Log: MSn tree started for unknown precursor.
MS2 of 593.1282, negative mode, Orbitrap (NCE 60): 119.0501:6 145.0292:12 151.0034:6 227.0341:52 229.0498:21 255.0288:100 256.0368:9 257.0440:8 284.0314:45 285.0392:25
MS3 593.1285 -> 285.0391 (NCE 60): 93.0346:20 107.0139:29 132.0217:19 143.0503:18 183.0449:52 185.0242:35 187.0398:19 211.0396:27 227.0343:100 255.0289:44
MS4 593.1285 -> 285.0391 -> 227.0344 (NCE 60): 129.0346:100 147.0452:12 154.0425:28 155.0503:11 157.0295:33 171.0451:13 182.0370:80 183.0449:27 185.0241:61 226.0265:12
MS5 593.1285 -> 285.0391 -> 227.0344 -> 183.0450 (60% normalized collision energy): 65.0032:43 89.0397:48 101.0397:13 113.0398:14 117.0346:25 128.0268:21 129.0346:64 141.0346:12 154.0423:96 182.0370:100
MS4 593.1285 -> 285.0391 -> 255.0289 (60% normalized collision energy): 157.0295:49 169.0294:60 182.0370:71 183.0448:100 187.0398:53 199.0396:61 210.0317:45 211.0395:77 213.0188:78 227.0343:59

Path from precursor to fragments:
C30H25O13- -(C15H16O7)-> C15H9O6- -(C2H2O2)-> C13H7O4- -(CO2)-> C12H7O2-
C30H25O13- -(C15H16O7)-> C15H9O6- -(CH2O)-> C14H7O5-
1. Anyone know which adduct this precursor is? [M-H]-
2. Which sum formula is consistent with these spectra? C30H26O13
3. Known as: Tiliroside
4. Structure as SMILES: O=C(C=Cc1ccc(O)cc1)OCC1OC(Oc2c(-c3ccc(O)cc3)oc3cc(O)cc(O)c3c2=O)C(O)C(O)C1O
